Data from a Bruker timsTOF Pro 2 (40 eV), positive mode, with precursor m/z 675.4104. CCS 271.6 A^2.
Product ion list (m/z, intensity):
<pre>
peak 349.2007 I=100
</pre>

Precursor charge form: [2M+Na]+. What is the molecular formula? C19H26N4O. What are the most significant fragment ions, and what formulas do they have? 349.2007 C19H26N4NaO+. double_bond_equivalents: 9.
